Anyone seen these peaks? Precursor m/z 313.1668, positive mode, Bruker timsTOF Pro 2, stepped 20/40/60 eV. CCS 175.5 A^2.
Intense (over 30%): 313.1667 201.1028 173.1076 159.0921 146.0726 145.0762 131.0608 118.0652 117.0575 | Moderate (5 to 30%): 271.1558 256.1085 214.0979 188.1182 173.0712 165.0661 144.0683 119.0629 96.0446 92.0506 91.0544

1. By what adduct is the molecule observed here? [M+H]+
2. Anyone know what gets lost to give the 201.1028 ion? C5H8N2O
3. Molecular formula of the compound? C17H20N4O2
4. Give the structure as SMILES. Cc1cc(CNC2CC(=O)N(C3CC3)C2c2cccnc2)no1
